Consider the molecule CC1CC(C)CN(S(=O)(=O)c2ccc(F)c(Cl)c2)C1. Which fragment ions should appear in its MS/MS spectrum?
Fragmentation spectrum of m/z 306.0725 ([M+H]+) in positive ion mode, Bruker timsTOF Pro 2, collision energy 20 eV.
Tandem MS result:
m/z: 306.073 | relInt: 1000 | ann: C13H18ClFNO2S+ / m/z: 113.121 | relInt: 610 | ann: C7H15N+ / m/z: 98.097 | relInt: 382 | ann: C6H12N+ / m/z: 112.113 | relInt: 267 | ann: C7H14N+ / m/z: 221.979 | relInt: 168 | ann: C7H6ClFNO2S+ / m/z: 97.102 | relInt: 76 | ann: C7H13+ / m/z: 192.953 | relInt: 62 | ann: C6H3ClFO2S+
CCS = 162.8
